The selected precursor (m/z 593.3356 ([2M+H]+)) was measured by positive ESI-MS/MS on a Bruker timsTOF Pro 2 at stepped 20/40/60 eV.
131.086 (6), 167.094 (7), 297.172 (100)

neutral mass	296.1637
formula	C17H20N4O
fragments	297.172 C17H21N4O+; 167.094 C7H11N4O+; 131.086 C10H11+
smiles	CC1(NC(=O)C2CCc3nncn3C2)Cc2ccccc2C1
